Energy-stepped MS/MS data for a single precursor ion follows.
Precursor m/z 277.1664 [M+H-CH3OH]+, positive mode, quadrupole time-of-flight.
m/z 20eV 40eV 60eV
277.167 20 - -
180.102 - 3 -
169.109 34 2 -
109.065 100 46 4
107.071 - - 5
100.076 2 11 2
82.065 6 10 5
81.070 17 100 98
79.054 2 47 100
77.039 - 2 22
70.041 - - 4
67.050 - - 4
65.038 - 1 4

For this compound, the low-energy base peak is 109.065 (C7H9O+) and the high-energy base peak is 79.054 (C6H7+).
Interpreted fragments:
169.109 C7H13N4O+, 109.065 C7H9O+, 100.076 C5H10NO+, 81.070 C6H9+, 79.054 C6H7+, 77.039 C6H5+
Proposed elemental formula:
C15H24N4O3
Propose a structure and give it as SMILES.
C1CN(C(=O)C2(OC)CCCCC2)CC1(O)Cn1ccnn1
